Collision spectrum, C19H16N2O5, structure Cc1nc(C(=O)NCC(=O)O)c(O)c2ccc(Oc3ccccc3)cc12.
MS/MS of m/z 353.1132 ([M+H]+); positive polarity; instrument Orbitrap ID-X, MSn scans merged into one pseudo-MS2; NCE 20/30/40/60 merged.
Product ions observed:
strong (>30%): 195.0803 222.0912 250.0860 252.1017 268.0966 296.0916 353.1129
medium (5-30%): 207.0804
